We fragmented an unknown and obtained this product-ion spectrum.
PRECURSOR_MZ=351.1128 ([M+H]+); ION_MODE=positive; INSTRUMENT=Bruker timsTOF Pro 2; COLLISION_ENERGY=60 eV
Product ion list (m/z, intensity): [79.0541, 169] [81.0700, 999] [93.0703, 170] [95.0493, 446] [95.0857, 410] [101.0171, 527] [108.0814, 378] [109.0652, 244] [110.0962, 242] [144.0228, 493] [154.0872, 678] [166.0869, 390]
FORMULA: C15H18N4O4S
SMILES: NC(=O)c1cnc(NC(=O)CCN2C(=O)C3CCCCC3C2=O)s1
